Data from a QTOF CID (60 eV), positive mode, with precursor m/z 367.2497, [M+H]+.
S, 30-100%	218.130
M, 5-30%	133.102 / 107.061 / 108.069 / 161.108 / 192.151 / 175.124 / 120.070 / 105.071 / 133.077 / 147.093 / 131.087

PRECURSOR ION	C22H31N4O+
FORMULA	C22H30N4O
GROUPS	aniline nitrogen, urea, benzene ring, pyridine, piperidine
SMILES	Cc1cccc(C(C)NC(=O)NCC2CCN(c3ccncc3)CC2)c1C
